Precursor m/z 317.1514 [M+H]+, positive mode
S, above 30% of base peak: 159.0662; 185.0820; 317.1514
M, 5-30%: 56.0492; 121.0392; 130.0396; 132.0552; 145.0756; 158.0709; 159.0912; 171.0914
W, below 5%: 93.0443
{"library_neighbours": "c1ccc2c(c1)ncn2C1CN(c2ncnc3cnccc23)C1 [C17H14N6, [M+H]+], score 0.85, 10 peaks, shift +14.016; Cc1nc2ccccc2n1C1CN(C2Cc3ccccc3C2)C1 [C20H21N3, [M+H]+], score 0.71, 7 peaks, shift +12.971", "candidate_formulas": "C18H16N6 (+1.5 ppm), C14H21FN2O5 (+2.1 ppm), C10H20N8O2S (+3.6 ppm), C17H26ClFS (+4.3 ppm); 26 CHNOPSFCl formulas within 5 ppm", "formula": "C18H16N6", "fragments": "185.0820 C10H9N4+; 171.0914 C11H11N2+; 159.0662 C8H7N4+; 158.0709 C9H8N3+; 145.0756 C9H9N2+; 132.0552 C7H6N3+; 130.0396 C7H4N3+; 56.0492 C3H6N+", "groups": "benzene ring, pyridine, imidazole, pyrimidine", "smiles": "Cc1nc2ccccc2n1C1CN(c2ncnc3ncccc23)C1", "instrument": "Orbitrap ID-X", "collision_energy": "NCE 20/45/60 merged"}
